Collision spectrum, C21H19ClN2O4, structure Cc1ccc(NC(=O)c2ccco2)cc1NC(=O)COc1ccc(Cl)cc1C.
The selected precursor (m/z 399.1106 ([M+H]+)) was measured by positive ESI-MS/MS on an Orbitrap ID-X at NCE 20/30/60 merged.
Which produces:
mass: 95.013 y: 41.3 ann: C5H3O2+
mass: 119.073 y: 9.5 ann: C8H9N+
mass: 122.060 y: 49.9
mass: 125.015 y: 13.2 ann: C7H6Cl+
mass: 147.055 y: 7.4 ann: C8H7N2O+
mass: 147.068 y: 18.8
mass: 155.026 y: 25.0 ann: C8H8ClO+
mass: 161.071 y: 100.0 ann: C9H9N2O+
mass: 187.087 y: 17.0 ann: C11H11N2O+
mass: 188.094 y: 10.4 ann: C11H12N2O+
mass: 189.066 y: 8.0 ann: C10H9N2O2+
mass: 201.102 y: 10.5 ann: C12H13N2O+
mass: 215.082 y: 56.0 ann: C12H11N2O2+
mass: 216.089 y: 11.3 ann: C12H12N2O2+
mass: 217.097 y: 12.7 ann: C12H13N2O2+
mass: 229.097 y: 18.3 ann: C13H13N2O2+
mass: 257.092 y: 11.4 ann: C14H13N2O3+
mass: 258.100 y: 5.5 ann: C14H14N2O3+
mass: 331.084 y: 10.2 ann: C17H16ClN2O3+
mass: 399.110 y: 81.3 ann: C21H20ClN2O4+
